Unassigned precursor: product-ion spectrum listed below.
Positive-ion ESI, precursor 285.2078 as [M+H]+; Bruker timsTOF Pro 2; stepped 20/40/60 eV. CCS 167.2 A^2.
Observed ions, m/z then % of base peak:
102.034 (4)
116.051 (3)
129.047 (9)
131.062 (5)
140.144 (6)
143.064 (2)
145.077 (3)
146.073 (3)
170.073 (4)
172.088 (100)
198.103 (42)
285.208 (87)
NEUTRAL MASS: 284.2001
PRECURSOR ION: C17H25N4+
FORMULA: C17H24N4
SMILES: C(C)(CC)CN1CCN(c2nncc3ccccc23)CC1
NAME: 1-[4-(2-methylbutyl)piperazin-1-yl]phthalazine
